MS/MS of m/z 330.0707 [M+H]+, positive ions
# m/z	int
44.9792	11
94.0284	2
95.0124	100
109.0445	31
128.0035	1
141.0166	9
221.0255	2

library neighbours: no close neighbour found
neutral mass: 329.0634
candidate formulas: C16H12FN3O2S (0.0 ppm), C17H16NO2PS (-1.6 ppm), C13H10F3N3O4 (+3.3 ppm), C19H11N3OS (+3.5 ppm); 39 CHNOPSFCl formulas within 5 ppm
formula: C16H12FN3O2S
precursor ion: C16H13FN3O2S+
fragments: 141.0166 C7H6FS+, 109.0445 C7H6F+, 95.0124 C5H3O2+, 44.9792 CHS+
smiles: O=C(Nc1ccc(SCc2ccccc2F)nn1)c1ccco1
instrument: Orbitrap ID-X
collision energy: NCE 60
